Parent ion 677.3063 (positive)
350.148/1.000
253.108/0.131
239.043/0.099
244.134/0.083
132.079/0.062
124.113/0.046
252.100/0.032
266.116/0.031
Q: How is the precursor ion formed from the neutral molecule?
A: [2M+Na]+
Q: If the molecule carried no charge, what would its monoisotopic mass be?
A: 327.1583
Q: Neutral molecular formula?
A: C18H21N3O3
Q: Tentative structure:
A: Cc1nc(COc2ccccc2C(=O)N2CC3CCCC3C2)no1
Q: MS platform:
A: Bruker timsTOF Pro 2
Q: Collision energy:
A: 60 eV
Q: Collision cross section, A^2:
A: 251.2
